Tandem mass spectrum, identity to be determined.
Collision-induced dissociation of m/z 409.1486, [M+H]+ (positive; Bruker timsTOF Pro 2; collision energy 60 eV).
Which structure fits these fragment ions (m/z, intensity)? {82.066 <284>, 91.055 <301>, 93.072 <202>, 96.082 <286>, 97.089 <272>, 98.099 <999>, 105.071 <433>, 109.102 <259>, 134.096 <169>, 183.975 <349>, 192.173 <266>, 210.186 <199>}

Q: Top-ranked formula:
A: C20H29BrN2O2
Q: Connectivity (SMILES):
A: CC1CCC(O)C(C2CCCCN2CC(=O)Nc2ccccc2Br)C1
